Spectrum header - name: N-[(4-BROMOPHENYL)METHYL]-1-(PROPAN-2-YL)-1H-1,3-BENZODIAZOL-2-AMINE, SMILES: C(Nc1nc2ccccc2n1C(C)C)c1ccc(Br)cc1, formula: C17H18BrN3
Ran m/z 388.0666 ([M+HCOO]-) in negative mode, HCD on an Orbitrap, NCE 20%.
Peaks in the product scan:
{"masses": [342.0612,44.9981,300.0144], "heights": [100,18,8]}
